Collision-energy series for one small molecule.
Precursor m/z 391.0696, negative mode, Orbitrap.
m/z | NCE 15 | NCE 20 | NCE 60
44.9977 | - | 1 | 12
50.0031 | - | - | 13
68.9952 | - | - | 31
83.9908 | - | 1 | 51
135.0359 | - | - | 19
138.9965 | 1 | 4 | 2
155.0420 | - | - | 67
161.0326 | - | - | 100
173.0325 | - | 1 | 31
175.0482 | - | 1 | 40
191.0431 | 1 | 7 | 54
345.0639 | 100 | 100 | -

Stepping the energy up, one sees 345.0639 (C13H12F3N4O2S-) lose its lead to 161.0326 (C6H4F3N2-).
Selected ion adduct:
[M+HCOO]-
What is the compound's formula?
C13H13F3N4O2S
Identify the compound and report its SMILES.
O=C(Cn1nc(C(F)(F)F)c2c1CCOC2)NCc1nccs1
